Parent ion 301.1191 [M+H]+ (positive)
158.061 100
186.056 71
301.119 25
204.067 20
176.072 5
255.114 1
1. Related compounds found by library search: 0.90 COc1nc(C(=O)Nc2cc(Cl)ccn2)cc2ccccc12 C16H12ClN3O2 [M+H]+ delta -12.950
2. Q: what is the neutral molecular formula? C16H16N2O4
3. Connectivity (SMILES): COc1ccc2nc(C(=O)N(CC(=O)O)C3CC3)ccc2c1
4. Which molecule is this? 2-[N-cyclopropyl-1-(6-methoxyquinolin-2-yl)formamido]acetic acid
5. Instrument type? Bruker timsTOF Pro 2
6. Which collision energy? 20 eV
7. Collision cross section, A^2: 166.1
